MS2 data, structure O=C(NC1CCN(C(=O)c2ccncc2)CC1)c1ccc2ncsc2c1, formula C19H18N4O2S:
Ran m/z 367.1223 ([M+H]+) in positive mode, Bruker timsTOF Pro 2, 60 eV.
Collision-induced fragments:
<peaks>
  <p mz="134.0067" relInt="100"/>
  <p mz="162.0033" relInt="80"/>
  <p mz="135.0562" relInt="52"/>
  <p mz="80.0508" relInt="48"/>
  <p mz="79.0431" relInt="24"/>
  <p mz="106.0299" relInt="11"/>
  <p mz="107.0372" relInt="10"/>
  <p mz="78.0352" relInt="9"/>
  <p mz="136.0226" relInt="5"/>
  <p mz="82.0665" relInt="4"/>
  <p mz="90.0348" relInt="3"/>
  <p mz="107.0611" relInt="3"/>
  <p mz="106.9958" relInt="2"/>
  <p mz="108.0452" relInt="2"/>
  <p mz="94.0667" relInt="2"/>
  <p mz="189.1032" relInt="2"/>
</peaks>
